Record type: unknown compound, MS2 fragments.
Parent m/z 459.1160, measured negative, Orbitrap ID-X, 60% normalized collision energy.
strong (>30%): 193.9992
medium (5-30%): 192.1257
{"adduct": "[M+HCOO]-", "neutral_mass": "414.1183", "precursor_ion": "C18H19ClF3N6O3-", "fragments": "193.9992 C7H4ClF3N-, 192.1257 C9H14N5-", "formula": "C17H18ClF3N6O", "rdbe": "10", "groups": "tertiary amine, urea, benzene ring, piperazine, pyrimidine, trifluoromethyl, aryl chloride", "smiles": "N1(C)CCN(c2ncc(NC(=O)Nc3ccc(Cl)c(C(F)(F)F)c3)cn2)CC1"}
